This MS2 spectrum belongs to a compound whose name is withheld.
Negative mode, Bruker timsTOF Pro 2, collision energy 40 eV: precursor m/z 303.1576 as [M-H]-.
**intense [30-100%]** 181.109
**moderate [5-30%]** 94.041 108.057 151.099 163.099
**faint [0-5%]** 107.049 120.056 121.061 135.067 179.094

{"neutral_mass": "304.1648", "formula": "C14H20N6O2", "rdbe": "8", "name": "N-methyl-2-(5-methyl-1H-pyrazol-1-yl)-N-{[(2S,3S)-3-(1H-1,2,4-triazol-5-yl)oxolan-2-yl]methyl}acetamide", "smiles": "Cc1ccnn1CC(=O)N(C)CC1OCCC1c1ncn[nH]1"}
